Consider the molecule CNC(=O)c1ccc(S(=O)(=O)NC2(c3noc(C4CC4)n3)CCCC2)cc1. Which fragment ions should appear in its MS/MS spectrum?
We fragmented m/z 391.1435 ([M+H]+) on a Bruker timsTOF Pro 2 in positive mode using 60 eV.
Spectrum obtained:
74.0157(46)(C6H2+) 75.0234(187)(C6H3+) 77.0393(62)(C6H5+) 82.0657(59)(C5H8N+) 92.0500(77)(C6H6N+) 103.0181(999)(C7H3O+) 106.0654(208)(C7H8N+) 109.0763(472)(C6H9N2+) 121.0292(37) 134.0604(245)(C8H8NO+) 177.1031(191)(C10H13N2O+) 184.0069(149)(C7H6NO3S+).
CCS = 195.4
